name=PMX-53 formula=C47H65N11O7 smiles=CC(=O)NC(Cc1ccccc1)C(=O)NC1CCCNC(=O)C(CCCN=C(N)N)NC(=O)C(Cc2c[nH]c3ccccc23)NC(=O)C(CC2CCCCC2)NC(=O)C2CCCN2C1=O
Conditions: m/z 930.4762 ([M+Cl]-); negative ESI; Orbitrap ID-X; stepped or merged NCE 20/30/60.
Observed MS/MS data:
mz[113.0714]=558
mz[123.0321]=504
mz[123.0561]=345
mz[152.0825]=779
mz[187.1186]=334
mz[194.1041]=355
mz[207.0879]=671
mz[249.1594]=349
mz[266.1867]=885
mz[549.3202]=704
mz[608.3643]=351
mz[894.4964]=999
